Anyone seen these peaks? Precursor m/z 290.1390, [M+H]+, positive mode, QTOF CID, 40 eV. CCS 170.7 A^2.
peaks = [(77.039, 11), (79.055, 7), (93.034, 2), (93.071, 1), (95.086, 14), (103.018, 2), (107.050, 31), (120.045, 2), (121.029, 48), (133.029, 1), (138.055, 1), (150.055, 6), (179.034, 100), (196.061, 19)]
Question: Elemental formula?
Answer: C16H19NO4
Question: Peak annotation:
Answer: 196.061 C9H10NO4+, 179.034 C9H7O4+, 121.029 C7H5O2+, 107.050 C7H7O+, 95.086 C7H11+
Question: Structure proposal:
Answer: CC1(NC(=O)c2ccc(OCC(=O)O)cc2)CC=CCC1
Question: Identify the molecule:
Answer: 2-{4-[(1-methylcyclohex-3-en-1-yl)carbamoyl]phenoxy}acetic acid
